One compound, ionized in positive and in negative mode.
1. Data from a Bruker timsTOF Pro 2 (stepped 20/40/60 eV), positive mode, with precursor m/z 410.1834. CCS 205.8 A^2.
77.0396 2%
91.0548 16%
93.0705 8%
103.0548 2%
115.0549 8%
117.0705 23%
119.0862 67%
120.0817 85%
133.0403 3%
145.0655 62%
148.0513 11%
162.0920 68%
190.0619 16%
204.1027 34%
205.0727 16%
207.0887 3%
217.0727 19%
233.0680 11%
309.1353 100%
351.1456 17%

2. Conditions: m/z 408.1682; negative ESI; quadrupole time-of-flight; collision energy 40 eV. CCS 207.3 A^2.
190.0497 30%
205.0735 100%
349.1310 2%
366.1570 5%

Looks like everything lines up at 409.1761 from 410.1834 as [M+H]+, 409.1755 from 408.1682 as [M-H]- neutral.
What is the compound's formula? C21H23N5O4
Label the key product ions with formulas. from the [M-H]- precursor, 366.1570 C19H20N5O3-; 205.0735 C9H9N4O2-
Compound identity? N-{1,3-dimethyl-2,4-dioxo-1H,2H,3H,4H-pyrido[2,3-d]pyrimidin-6-yl}-3-acetamido-3-(4-methylphenyl)propanamide
Enter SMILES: C(CC(=O)Nc1cnc2c(c1)c(=O)n(C)c(=O)n2C)(NC(C)=O)c1ccc(C)cc1
